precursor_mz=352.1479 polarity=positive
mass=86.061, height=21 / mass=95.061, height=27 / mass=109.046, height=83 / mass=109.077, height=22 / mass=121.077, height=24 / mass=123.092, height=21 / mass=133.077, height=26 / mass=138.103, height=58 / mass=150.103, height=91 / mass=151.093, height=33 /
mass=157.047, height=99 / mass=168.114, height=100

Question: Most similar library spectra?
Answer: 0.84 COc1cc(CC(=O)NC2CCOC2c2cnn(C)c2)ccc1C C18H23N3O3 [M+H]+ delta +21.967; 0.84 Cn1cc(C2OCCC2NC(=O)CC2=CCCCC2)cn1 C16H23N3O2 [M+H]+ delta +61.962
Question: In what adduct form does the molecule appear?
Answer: [M+H]+
Question: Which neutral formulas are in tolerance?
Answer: C17H19F2N3O3 (+3.3 ppm), C21H22NO2P (+5.1 ppm), C10H24F3N5OS2 (+9.1 ppm); 63 CHNOPSFCl formulas within 10 ppm
Question: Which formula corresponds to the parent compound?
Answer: C17H19F2N3O3
Question: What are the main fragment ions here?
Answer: 157.047 C8H7F2O+, 109.077 C6H9N2+, 86.061 C4H8NO+
Question: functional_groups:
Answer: amide, benzene ring, pyrazole
Question: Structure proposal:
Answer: Cn1cc(C2OCCC2NC(=O)Cc2ccccc2OC(F)F)cn1
Question: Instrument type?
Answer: Bruker timsTOF Pro 2
Question: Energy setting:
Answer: 40 eV
Question: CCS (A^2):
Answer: 179.3
